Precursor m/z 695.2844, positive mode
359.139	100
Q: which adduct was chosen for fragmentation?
[2M+Na]+
Determine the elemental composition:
C17H21FN2O4
Which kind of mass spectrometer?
Bruker timsTOF Pro 2
Collision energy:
60 eV
Collision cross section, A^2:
248.6
